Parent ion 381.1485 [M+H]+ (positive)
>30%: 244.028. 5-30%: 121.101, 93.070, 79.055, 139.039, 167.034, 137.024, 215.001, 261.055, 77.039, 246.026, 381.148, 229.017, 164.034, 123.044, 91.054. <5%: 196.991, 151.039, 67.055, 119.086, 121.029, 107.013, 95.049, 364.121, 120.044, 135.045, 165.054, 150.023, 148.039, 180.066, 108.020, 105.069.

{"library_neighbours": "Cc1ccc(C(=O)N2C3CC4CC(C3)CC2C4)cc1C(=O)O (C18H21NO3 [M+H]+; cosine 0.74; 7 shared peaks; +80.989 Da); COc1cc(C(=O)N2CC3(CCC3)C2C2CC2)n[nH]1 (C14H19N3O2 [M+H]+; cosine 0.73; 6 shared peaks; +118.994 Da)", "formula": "C18H24N2O5S", "fragments": "244.028 C9H10NO5S+; 229.017 C9H9O5S+; 215.001 C8H7O5S+; 121.101 C9H13+; 93.070 C7H9+; 91.054 C7H7+; 79.055 C6H7+; 77.039 C6H5+", "groups": "amide, methoxy, sulfonamide, benzene ring", "smiles": "S(N)(=O)(=O)c1ccc(OC)c(C(=O)N2CC3(CCC3)C2C2CC2)c1OC", "instrument": "Bruker timsTOF Pro 2", "collision_energy": "20/40/60 eV combined", "ccs": "186.8"}
